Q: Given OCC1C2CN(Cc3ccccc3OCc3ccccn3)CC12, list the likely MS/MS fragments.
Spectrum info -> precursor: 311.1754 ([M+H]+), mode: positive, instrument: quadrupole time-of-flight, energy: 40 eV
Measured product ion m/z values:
s [above 30% of base peak]: 92.050,170.097,198.092. m [5-30%]: 156.081,168.082,180.081,183.069,196.076.
CCS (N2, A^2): 168.6
